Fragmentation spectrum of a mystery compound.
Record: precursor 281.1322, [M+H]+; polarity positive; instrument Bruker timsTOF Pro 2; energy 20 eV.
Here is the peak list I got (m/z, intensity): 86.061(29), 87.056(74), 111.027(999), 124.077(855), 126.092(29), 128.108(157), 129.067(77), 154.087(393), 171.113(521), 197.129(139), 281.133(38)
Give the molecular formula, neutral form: C14H20N2O2S. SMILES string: CC(NC(=O)N1CCOCC1C1CC1)c1cccs1.
